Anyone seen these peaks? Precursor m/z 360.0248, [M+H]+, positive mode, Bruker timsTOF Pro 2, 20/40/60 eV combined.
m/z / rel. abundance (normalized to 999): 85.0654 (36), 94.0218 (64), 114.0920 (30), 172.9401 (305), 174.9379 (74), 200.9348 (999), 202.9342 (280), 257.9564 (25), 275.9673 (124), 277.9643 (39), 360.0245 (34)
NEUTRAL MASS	359.0168
PRECURSOR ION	C14H16BrFNO4+
FRAGMENTS	275.9673 C9H8BrFNO3+; 200.9348 C7H3BrFO+; 172.9401 C6H3BrF+
FORMULA	C14H15BrFNO4
RDBE	7
GROUPS	carboxylic acid; amide; benzene ring; aryl fluoride; aryl bromide
SMILES	O=C(O)CN(C(=O)c1cc(F)ccc1Br)C1CCOCC1
